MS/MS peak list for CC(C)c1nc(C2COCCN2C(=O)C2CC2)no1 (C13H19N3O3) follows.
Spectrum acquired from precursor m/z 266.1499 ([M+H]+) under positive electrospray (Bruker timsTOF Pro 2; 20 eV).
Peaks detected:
69.0334	0.151 "C4H5O+"
86.0600	1.000 "C4H8NO+"
128.0820	0.084 "C5H10N3O+"
154.0867	0.499 "C8H12NO2+"
178.0978	0.020 "C9H12N3O+"
179.0819	0.032 "C9H11N2O2+"
196.1085	0.131 "C9H14N3O2+"
198.1242	0.636 "C9H16N3O2+"
266.1495	0.100 "C13H20N3O3+"
Ion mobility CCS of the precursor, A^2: 158.5
